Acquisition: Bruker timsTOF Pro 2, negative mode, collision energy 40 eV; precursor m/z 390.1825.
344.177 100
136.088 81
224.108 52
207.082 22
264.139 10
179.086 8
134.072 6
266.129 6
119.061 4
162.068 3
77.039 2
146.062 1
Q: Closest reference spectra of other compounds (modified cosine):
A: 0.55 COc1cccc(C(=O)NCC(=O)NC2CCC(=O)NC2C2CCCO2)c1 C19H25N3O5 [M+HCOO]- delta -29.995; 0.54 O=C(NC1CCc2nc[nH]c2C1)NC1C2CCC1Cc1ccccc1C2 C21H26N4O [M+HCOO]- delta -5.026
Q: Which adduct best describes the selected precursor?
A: [M+HCOO]-
Q: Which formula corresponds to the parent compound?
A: C22H23N3O
Q: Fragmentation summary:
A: 344.177 C22H22N3O-; 224.108 C15H14NO-; 136.088 C7H10N3-
Q: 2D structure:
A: O=C(CC(c1ccccc1)c1ccccc1)NC1CCc2nccn2C1
